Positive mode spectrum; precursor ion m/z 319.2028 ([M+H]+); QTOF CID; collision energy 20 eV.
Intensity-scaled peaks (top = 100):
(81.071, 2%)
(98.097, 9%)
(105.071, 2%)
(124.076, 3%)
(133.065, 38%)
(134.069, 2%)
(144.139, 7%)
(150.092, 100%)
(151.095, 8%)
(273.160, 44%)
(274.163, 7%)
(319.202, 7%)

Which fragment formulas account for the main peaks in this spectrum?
273.160 C16H21N2O2+, 150.092 C9H12NO+, 144.139 C8H18NO+, 133.065 C9H9O+, 124.076 C7H10NO+, 98.097 C6H12N+
Determine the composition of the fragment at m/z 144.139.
C8H18NO+
Predicted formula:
C18H26N2O3
What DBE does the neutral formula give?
7
Detected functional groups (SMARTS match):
urea, benzene ring
Identify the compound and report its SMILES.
CCOC1CC(CCNC(=O)NC2COc3ccccc3C2)C1
Which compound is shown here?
1-(3,4-dihydro-2H-1-benzopyran-3-yl)-3-[2-(3-ethoxycyclobutyl)ethyl]urea
